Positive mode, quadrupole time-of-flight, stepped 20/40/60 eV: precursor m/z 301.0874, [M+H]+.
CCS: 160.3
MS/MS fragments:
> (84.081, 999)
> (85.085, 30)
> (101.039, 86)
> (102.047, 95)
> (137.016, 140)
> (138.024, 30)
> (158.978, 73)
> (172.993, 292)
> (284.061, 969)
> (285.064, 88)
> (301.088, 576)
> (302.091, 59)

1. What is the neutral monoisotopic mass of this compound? 300.0796
2. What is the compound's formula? C14H18Cl2N2O
3. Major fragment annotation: 284.061 C14H16Cl2NO+, 172.993 C8H7Cl2+, 137.016 C8H6Cl+, 102.047 C8H6+, 84.081 C5H10N+
4. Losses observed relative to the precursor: H3N (ammonia) to 284.061
5. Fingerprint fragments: 84.081 = tetrahydropyridinium (piperidine type)
6. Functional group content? amide, primary amine, benzene ring, piperidine, aryl chloride
7. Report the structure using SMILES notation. C1CCN(C(=O)CCc2cccc(Cl)c2Cl)CC1N
8. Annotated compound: 1-(3-aminopiperidin-1-yl)-3-(2,3-dichlorophenyl)propan-1-one
